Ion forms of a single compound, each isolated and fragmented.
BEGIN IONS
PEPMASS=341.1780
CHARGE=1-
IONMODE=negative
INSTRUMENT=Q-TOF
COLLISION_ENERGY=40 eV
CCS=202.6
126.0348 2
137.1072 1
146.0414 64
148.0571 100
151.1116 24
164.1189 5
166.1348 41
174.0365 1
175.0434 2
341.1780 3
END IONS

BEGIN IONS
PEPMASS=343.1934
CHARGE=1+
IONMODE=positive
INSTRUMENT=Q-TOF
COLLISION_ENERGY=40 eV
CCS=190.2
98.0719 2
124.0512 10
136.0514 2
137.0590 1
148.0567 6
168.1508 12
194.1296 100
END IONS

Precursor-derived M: 342.1853 from 341.1780 as [M-H]-, 342.1861 from 343.1934 as [M+H]+.
Which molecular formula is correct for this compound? C19H23FN4O. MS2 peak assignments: from the [M+H]+ precursor, 194.1296 C10H16N3O+, 168.1508 C9H18N3+, 148.0567 C9H7FN+, 124.0512 C5H6N3O+. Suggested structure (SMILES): C(C)(C)CCc1cc(NC(=O)Cc2c[nH]c3cc(F)ccc23)n(C)n1.
